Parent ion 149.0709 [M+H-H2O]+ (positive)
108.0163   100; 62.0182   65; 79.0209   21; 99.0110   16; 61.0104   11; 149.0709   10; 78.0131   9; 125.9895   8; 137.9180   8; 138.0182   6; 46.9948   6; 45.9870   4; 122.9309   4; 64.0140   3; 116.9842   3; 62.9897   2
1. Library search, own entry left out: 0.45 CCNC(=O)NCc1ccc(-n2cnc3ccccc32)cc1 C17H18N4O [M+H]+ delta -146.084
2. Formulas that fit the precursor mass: C8H10N2O2 (-0.2 ppm)
3. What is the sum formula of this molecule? C8H10N2O2
4. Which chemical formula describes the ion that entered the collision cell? C8H9N2O+
5. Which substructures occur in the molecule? carboxylic acid, pyrazole
6. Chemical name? 4,5,6,7-Tetrahydro-1H-indazole-3-carboxylic acid
7. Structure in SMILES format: O=C(O)c1n[nH]c2c1CCCC2
8. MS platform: Orbitrap ID-X
9. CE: 20% (normalized)
